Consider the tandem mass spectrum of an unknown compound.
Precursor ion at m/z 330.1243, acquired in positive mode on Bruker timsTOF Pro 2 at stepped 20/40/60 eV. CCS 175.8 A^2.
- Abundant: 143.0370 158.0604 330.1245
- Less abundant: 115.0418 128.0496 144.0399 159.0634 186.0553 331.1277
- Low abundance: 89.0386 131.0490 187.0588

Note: [M+H]+ assumed; M = 330.1243 - 1.0073 = 329.1170 Da.
Neutral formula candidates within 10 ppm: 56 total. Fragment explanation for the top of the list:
C17H16FN3O3 -1.7 ppm, 84%
C20H15N3O2 +1.8 ppm, 83%
C10H13F2N9O2 +3.0 ppm, 84%
Candidate C20H15N3O2 preferred (+1.8 ppm, RDBE 15); candidates such as C17H16FN3O3 achieve the same coverage only with more heteroatom kinds.
Proposed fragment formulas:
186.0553 C11H8NO2+, loss of C9H8N2
158.0604 C10H8NO+, loss of C10H8N2O
143.0370 C9H5NO+, loss of C11H11N2O
128.0496 C9H6N+, loss of C11H10N2O2
115.0418 C8H5N+, loss of C12H11N2O2
Substructures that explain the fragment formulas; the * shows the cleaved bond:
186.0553 *C(=O)c1cc2ccccc2c(OC)n1
158.0604 *c1cc2ccccc2c(OC)n1
143.0370 *Oc1nc(*)cc2ccccc12
128.0496 *c1ccc2ccccc2n1
Correct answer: COc1nc(C(=O)Nc2ccc3ccccc3n2)cc2ccccc12 with formula C20H15N3O2
